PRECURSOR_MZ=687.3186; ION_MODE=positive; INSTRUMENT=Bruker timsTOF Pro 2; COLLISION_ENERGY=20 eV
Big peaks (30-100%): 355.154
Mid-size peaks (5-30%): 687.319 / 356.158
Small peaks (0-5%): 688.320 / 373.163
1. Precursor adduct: [2M+Na]+
2. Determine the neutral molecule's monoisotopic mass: 332.1637
3. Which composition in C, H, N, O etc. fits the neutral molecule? C20H20N4O
